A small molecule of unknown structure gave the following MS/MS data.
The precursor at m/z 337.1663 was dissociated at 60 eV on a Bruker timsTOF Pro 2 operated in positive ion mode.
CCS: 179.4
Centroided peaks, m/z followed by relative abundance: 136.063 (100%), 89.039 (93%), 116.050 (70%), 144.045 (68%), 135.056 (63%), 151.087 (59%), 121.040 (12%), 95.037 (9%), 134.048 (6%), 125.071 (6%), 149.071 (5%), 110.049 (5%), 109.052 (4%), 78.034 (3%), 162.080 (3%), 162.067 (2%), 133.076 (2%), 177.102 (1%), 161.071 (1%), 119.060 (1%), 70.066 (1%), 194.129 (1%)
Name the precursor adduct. [M+H]+. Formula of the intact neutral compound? C19H20N4O2. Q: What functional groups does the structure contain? amide, methoxy, aniline nitrogen, benzene ring, pyridine, indole, piperazine. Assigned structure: COc1cccnc1N1CCN(C(=O)c2cc3ccccc3[nH]2)CC1. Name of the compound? 2-[4-(3-methoxypyridin-2-yl)piperazine-1-carbonyl]-1H-indole.
